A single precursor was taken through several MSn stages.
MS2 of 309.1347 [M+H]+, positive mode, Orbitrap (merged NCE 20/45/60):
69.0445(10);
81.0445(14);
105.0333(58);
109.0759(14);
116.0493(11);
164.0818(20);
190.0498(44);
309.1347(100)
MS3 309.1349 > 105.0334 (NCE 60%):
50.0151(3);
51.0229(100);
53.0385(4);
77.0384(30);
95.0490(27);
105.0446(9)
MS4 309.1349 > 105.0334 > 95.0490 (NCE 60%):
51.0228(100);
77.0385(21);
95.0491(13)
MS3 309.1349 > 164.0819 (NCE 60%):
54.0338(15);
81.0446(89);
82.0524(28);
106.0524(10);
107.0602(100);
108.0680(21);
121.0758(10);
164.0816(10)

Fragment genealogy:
C17H17N4O2+ -(C9H7NO)-> C8H10N3O+
- Deduce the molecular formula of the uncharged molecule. C17H16N4O2
- Output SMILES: n1(CC2CN(C(=O)c3cc(-c4ccccc4)on3)C2)ccnc1
